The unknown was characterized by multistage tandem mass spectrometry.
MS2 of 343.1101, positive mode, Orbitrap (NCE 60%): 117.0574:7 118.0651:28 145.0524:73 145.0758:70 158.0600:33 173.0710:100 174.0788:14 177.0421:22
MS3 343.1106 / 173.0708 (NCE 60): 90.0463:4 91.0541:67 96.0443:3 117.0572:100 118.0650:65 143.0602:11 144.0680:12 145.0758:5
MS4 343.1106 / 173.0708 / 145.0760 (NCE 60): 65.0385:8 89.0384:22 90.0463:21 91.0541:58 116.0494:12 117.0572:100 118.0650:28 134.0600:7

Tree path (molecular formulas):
C18H19N2O3S+, minus C8H10O2S gives C10H9N2O+, minus CO gives C9H9N2+
adduct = [M+H]+
formula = C18H18N2O3S
smiles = Cc1ccc(C)c(S(=O)(=O)NCc2ccc(-c3ccco3)nc2)c1
